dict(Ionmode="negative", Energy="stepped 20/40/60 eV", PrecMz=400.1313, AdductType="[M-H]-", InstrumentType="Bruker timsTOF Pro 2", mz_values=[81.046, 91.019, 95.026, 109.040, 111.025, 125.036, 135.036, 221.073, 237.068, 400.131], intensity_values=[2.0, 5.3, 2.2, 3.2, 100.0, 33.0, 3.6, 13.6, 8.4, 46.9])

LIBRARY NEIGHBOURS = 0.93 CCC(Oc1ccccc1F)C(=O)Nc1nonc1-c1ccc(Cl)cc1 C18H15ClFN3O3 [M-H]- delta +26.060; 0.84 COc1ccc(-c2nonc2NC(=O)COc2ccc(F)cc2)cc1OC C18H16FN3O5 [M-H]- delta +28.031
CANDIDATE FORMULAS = C20H20FN3O5 (-0.3 ppm), C15H29ClFN3O2S2 (+3.0 ppm), C11H19F4N9OS (+4.1 ppm), C13H20ClF4N7O (+7.9 ppm), C12H23Cl2F2N9 (-8.9 ppm); 141 CHNOPSFCl formulas within 10 ppm
FORMULA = C20H20FN3O5
FRAGMENTS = 111.025 C6H4FO-; 91.019 C6H3O-
RDBE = 12
SMILES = CCC(Oc1ccc(F)cc1)C(=O)Nc1nonc1-c1ccc(OC)c(OC)c1
